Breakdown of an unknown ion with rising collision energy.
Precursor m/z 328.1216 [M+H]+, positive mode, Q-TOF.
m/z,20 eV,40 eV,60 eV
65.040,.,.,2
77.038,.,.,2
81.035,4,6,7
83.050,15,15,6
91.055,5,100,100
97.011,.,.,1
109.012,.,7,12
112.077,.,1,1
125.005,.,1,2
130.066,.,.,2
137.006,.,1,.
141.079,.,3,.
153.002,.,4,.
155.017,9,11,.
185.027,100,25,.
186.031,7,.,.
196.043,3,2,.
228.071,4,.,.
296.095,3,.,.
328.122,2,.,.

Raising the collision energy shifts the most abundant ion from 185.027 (C8H9O3S+) to 91.055 (C7H7+).
{"fragments": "185.027 C8H9O3S+, 155.017 C7H7O2S+, 109.012 C6H5S+, 91.055 C7H7+, 83.050 C5H7O+", "formula": "C15H21NO5S", "smiles": "COCc1ccccc1S(=O)(=O)N1CCOCC12CCOC2"}
